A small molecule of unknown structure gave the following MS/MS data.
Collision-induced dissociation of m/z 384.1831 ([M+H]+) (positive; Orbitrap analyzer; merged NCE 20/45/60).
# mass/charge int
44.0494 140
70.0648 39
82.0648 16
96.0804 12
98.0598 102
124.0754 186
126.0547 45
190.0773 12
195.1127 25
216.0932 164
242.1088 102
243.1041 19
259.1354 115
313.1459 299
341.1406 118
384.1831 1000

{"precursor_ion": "C20H23FN5O2+", "fragments": "313.1459 C17H18FN4O+; 216.0932 C12H11FN3+; 124.0754 C7H10NO+", "diagnostic_ions": "70.0648 = pyrrolinium (proline/pyrrolidine immonium)", "formula": "C20H22FN5O2", "smiles": "CN1CC(C(=O)N2CCN(c3ncnc(-c4ccccc4)c3F)CC2)CC1=O"}
